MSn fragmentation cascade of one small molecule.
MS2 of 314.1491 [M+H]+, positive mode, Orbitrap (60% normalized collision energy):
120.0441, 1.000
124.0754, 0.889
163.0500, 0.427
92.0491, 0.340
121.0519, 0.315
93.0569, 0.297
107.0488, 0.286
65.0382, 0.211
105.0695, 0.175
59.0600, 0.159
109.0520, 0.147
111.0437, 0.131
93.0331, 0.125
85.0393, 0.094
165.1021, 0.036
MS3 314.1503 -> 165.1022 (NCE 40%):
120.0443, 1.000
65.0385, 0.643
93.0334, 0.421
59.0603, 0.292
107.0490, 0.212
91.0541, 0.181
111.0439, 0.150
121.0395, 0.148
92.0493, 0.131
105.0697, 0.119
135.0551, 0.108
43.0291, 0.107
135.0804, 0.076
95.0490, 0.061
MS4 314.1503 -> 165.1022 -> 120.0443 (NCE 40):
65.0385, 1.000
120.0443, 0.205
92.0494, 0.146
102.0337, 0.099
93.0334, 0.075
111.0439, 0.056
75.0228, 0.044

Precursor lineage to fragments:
C17H20N3O3+ -(C8H7NO2)-> C9H13N2O+ -(C2H7N)-> C7H6NO+
FORMULA	C17H19N3O3
SMILES	CCOc1ccccc1C=NNC(=O)Nc1ccc(OC)cc1
